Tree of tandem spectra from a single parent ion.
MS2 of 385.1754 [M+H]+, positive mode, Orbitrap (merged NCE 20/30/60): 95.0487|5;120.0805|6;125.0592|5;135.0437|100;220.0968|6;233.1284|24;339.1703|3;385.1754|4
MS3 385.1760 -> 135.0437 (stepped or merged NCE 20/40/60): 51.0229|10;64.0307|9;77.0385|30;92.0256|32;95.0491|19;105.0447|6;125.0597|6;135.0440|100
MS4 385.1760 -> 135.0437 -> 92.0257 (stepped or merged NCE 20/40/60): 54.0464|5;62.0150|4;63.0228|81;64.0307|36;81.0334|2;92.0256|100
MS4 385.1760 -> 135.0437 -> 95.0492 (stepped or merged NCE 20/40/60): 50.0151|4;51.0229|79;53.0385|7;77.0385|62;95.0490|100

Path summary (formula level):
C21H25N2O5+ -(C13H18N2O3)-> C8H7O2+ -(C2H3O)-> C6H4O+
C21H25N2O5+ -(C13H18N2O3)-> C8H7O2+ -(C2O)-> C6H7O+
FORMULA: C21H24N2O5
SMILES: COc1ccc(C(=O)NCCCC(=O)NC(Cc2ccccc2)C(=O)O)cc1
